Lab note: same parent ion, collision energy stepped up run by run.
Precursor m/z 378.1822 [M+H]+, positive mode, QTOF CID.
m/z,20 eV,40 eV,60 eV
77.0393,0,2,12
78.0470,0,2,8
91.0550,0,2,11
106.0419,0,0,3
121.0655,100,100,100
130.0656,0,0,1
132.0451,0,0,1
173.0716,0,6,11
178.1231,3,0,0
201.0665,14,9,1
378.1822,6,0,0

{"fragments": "201.0665 C11H9N2O2+; 173.0716 C10H9N2O+; 121.0655 C8H9O+; 91.0550 C7H7+; 77.0393 C6H5+", "formula": "C22H23N3O3", "smiles": "C(=O)(CCc1nc2ccccc2c(=O)[nH]1)N(CC=C)Cc1ccc(OC)cc1"}
